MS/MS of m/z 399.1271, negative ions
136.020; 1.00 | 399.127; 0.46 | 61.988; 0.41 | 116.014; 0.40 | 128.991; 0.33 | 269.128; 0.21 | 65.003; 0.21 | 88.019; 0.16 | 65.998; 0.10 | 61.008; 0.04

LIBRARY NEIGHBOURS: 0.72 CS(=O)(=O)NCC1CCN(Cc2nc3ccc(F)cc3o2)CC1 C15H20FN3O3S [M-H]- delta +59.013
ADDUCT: [M-H]-
FORMULA: C22H22ClFN2O2
FRAGMENTS: 269.128 C16H17N2O2-, 136.020 C7H3FNO-, 128.991 C6H3ClF-, 116.014 C7H2NO-, 65.003 C4HO-
GROUPS: amide, benzene ring, aryl fluoride, aryl chloride
SMILES: O=C(NCc1ccc2c(c1)CCCN2C(=O)C1CCC1)c1cc(F)ccc1Cl
NAME: 2-CHLORO-N-[(1-CYCLOBUTANECARBONYL-1,2,3,4-TETRAHYDROQUINOLIN-6-YL)METHYL]-5-FLUOROBENZAMIDE
INSTRUMENT: Orbitrap ID-X, MSn scans merged into one pseudo-MS2
COLLISION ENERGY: stepped or merged NCE 20/30/40/60
